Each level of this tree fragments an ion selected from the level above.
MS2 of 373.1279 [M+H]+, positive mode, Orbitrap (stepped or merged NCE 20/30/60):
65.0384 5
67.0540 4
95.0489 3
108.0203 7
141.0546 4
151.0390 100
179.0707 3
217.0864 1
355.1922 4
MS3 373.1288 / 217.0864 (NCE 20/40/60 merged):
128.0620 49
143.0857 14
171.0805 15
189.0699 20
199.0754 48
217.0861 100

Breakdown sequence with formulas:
C20H21O7+, minus C7H8O4 gives C13H13O3+
Neutral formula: C20H20O7
Record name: [3-(4-hydroxy-3-methoxybenzoyl)-2,3-dimethyloxiran-2-yl]-(4-hydroxy-3-methoxyphenyl)methanone
Identify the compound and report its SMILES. Oc1ccc(C(=O)C2(C)OC2(C)C(=O)c2ccc(O)c(OC)c2)cc1OC
